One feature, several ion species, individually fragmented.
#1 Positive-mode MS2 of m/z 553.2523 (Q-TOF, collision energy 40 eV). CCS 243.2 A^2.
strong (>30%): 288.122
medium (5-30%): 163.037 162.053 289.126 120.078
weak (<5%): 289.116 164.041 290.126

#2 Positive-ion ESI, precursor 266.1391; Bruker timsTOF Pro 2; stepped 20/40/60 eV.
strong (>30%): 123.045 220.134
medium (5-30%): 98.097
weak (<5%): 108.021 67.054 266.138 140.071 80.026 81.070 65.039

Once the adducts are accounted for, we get 265.1315 from 553.2523 as [2M+Na]+, 265.1318 from 266.1391 as [M+H]+.
Provide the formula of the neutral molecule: C14H19NO4. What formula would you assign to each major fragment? from the [M+H]+ precursor, 220.134 C13H18NO2+, 123.045 C7H7O2+, 108.021 C6H4O2+, 98.097 C6H12N+. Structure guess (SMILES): CCc1ccc(C(=O)NC2(C(=O)O)CCCCC2)o1.
